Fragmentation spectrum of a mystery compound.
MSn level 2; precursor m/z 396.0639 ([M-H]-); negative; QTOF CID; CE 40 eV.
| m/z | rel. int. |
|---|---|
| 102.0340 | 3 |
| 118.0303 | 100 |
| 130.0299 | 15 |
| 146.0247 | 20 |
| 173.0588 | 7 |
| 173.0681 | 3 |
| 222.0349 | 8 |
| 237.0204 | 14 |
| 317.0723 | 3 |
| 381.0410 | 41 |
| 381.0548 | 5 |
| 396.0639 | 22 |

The [M-H]- assignment implies a neutral mass of 396.0639 + 1.0073 = 397.0712 Da.
formula_candidates=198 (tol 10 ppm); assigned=C17H14F3N3O3S; error=+1.0 ppm; rdbe=11
Major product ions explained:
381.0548 C17H12F3N2O3S-, loss of HN
381.0410 C16H10F3N3O3S-, loss of a methyl radical (CH3)
Cleavage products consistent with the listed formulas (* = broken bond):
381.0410 *Oc1ccc(-c2nc(S(=O)(=O)Cc3ccc(C(F)(F)F)cc3)n[nH]2)cc1
Identified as COc1ccc(-c2nc(S(=O)(=O)Cc3ccc(C(F)(F)F)cc3)n[nH]2)cc1 (molecular formula C17H14F3N3O3S).
